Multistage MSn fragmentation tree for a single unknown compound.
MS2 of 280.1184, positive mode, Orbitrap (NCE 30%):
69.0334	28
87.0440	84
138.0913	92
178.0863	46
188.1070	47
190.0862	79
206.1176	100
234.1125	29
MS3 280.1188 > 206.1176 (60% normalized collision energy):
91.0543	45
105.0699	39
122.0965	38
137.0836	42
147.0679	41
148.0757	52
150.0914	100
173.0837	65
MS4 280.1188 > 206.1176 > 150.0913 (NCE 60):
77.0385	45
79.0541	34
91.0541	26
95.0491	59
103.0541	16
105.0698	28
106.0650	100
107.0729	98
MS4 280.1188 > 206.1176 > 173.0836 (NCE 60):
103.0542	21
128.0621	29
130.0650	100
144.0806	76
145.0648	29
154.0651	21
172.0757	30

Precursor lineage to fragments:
C14H18NO5+ -(C2H2O3)-> C12H16NO2+ -(C3H4O)-> C9H12NO+
C14H18NO5+ -(C2H2O3)-> C12H16NO2+ -(CH5O)-> C11H11NO+
{"adduct": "[M+H]+", "formula": "C14H17NO5", "smiles": "Cc1ccc(NC(=O)C2CCC(C(=O)O)O2)c(C)c1O"}
